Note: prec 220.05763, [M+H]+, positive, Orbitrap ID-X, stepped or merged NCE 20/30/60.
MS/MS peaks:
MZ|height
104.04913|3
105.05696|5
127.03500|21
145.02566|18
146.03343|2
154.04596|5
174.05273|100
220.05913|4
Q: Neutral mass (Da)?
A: 219.0507
Q: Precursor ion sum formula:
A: C9H9F3NO2+
Q: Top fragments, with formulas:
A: 174.05273 C8H7F3N+, 154.04596 C8H6F2N+, 145.02566 C7H4F3+, 127.03500 C7H5F2+, 105.05696 C7H7N+, 104.04913 C7H6N+
Q: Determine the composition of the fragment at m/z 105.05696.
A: C7H7N+
Q: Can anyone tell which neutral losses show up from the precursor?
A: CH2O2 (formic acid (or H2O + CO)) to 174.05273; C2H5NO2 (glycine) to 145.02566
Q: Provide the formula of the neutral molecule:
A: C9H8F3NO2
Q: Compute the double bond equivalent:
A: 5
Q: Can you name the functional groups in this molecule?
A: carboxylic acid, aniline nitrogen, benzene ring, trifluoromethyl
Q: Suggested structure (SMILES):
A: c1ccc(C(F)(F)F)cc1NCC(=O)O
